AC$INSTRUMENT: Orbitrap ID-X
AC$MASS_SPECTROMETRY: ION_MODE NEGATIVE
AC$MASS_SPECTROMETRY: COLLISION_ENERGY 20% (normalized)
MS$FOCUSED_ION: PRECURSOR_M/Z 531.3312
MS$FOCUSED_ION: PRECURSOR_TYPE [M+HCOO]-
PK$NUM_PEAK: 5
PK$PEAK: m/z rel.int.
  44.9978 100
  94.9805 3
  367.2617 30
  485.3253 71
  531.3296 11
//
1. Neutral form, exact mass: 486.3345
2. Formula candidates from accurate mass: C21H45F3N6OS (+0.5 ppm), C23H49ClF2N4S (-0.9 ppm), C20H44F2N6O5 (-2.3 ppm), C30H46O5 (-3.1 ppm), C31H50S2 (-4.9 ppm); 37 CHNOPSFCl formulas within 5 ppm
3. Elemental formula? C30H46O5
4. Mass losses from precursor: CH2O2 (formic acid from the adduct) to 485.3253
5. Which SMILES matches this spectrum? CC(CC(O)C(O)C(C)(C)O)C1=C2C=CC3C4(C)CCC(=O)C(C)(C)C4CCC3(C)C2(C)CC1=O
6. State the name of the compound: 11-Anhydro-16-oxoalisol A
